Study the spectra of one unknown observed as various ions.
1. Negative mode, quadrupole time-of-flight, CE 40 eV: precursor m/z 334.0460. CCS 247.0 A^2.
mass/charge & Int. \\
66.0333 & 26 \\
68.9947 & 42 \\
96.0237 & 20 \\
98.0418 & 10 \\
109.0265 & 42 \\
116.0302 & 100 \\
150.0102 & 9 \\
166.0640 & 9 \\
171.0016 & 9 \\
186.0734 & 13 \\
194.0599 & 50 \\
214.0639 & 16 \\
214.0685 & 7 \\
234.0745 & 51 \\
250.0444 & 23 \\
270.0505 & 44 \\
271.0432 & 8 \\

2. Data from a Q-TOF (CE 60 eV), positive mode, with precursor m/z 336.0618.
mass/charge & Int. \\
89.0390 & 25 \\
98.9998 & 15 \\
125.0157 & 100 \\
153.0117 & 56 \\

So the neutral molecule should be 335.0533 from 334.0460 as [M-H]-, 335.0545 from 336.0618 as [M+H]+.
- Formula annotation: C14H13ClF3NO3
- Product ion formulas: from the [M-H]- precursor, 270.0505 C13H11ClF2NO-; 194.0599 C13H8NO-; 116.0302 C5H4F2N-; 109.0265 C4H4F3-; 68.9947 CF3-
- SMILES: Cc1ccc(C(=O)N2CCC(C(=O)O)(C(F)(F)F)C2)c(Cl)c1
